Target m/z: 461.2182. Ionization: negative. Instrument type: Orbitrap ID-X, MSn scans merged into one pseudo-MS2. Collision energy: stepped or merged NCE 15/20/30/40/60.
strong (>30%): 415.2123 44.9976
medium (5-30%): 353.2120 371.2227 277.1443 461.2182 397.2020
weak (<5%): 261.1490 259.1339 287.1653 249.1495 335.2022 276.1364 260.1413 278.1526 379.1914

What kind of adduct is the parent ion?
[M+HCOO]-
What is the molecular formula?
C24H32O6
Which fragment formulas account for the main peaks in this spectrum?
415.2123 C24H31O6-, 397.2020 C24H29O5-, 371.2227 C23H31O4-, 353.2120 C23H29O3-, 277.1443 C16H21O4-, 261.1490 C16H21O3-, 259.1339 C16H19O3-
Is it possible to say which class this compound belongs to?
Steroids and steroid derivatives
Natural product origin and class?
Terpenoids / Steroids
Assigned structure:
CC12CCC(O)CC1CCC1C2C(=O)C(O)C2(C)C(c3ccc(=O)oc3)CCC12O
